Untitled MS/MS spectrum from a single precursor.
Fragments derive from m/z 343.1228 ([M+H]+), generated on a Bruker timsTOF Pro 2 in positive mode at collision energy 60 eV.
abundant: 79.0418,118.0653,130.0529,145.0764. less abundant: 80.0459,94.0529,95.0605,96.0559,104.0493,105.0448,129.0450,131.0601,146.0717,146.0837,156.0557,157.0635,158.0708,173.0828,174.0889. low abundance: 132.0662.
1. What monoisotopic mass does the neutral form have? 342.1150
2. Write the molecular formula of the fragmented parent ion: C17H19N4O2S+
3. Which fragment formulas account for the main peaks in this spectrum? 173.0828 C9H9N4+; 158.0708 C9H8N3+; 156.0557 C9H6N3+; 146.0717 C8H8N3+; 129.0450 C8H5N2+; 96.0559 C4H6N3+; 79.0418 C5H5N+
4. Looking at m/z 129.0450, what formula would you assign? C8H5N2+
5. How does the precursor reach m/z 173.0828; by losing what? C8H10O2S
6. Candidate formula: C17H18N4O2S
7. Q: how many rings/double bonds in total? 11
8. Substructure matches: sulfonamide, benzene ring, pyridine, pyrazole
9. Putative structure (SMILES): Cc1ccc(C)c(S(=O)(=O)Nc2[nH]nc(-c3ccncc3)c2C)c1
